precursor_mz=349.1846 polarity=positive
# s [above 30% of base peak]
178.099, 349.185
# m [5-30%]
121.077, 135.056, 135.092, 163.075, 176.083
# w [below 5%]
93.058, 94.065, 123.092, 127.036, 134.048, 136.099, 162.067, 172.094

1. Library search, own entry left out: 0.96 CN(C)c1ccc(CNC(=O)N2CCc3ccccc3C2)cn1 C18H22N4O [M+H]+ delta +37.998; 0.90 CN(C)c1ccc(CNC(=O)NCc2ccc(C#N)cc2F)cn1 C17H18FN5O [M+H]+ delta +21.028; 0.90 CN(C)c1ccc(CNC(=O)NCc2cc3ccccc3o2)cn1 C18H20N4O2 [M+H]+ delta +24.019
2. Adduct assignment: [M+H]+
3. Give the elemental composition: C18H22F2N4O
4. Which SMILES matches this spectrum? CCN(Cc1c(F)cccc1F)C(=O)NCc1ccc(N(C)C)nc1
5. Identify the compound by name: 3-[(2,6-difluorophenyl)methyl]-1-{[6-(dimethylamino)pyridin-3-yl]methyl}-3-ethylurea
6. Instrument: Bruker timsTOF Pro 2
7. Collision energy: 20/40/60 eV combined
8. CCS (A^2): 183.5
